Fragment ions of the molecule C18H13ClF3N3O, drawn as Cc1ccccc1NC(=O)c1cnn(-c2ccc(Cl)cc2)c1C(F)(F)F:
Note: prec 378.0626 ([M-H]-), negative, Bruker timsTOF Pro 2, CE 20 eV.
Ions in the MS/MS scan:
above 30% of base peak: 245.0101 [C10H5ClF3N2-]
5-30%: 378.0632 [C18H12ClF3N3O-] 175.0070 [C9H4ClN2-] 217.9996
